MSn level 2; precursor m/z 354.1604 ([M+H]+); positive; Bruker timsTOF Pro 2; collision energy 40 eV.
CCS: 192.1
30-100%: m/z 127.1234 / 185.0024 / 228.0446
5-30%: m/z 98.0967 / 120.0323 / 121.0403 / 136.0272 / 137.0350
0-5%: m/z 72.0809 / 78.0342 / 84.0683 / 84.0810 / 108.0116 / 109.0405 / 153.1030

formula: C15H23N5O3S
smiles: CN(C)S(=O)(=O)c1ccc(NC(=O)N2CCN(C3CC3)CC2)nc1
